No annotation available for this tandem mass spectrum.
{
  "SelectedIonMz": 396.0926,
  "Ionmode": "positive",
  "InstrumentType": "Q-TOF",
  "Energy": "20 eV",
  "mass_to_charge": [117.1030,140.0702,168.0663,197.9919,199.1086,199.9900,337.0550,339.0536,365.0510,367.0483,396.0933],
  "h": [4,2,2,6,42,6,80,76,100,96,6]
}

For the [M+H]+ case the neutral comes to 396.0926 - 1.0073 = 395.0853 Da.
The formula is C17H22BrN3O3 (+2.2 ppm, RDBE 8).
Assigned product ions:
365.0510 C16H18BrN2O3+, loss of methylamine (CH5N)
337.0550 C15H18BrN2O2+, loss of C2H5NO
199.1086 C9H15N2O3+, loss of C8H8BrN
197.9919 C8H9BrN+, loss of C9H14N2O3
117.1030 C5H13N2O+, loss of C12H10BrNO2
Explained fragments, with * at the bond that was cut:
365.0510 *C(=O)CN(CC)C(=O)C1CC(=O)N(c2ccc(Br)c(C)c2)C1
337.0550 *CN(CC)C(=O)C1CC(=O)N(c2ccc(Br)c(C)c2)C1
199.1086 *C(=O)CC(*)C(=O)N(CC)CC(=O)NC
197.9919 *CN(*)c1ccc(Br)c(C)c1
The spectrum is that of 2-{1-[1-(4-bromo-3-methylphenyl)-5-oxopyrrolidin-3-yl]-N-ethylformamido}-N-methylacetamide, C17H22BrN3O3, SMILES CCN(CC(=O)NC)C(=O)C1CC(=O)N(c2ccc(Br)c(C)c2)C1.
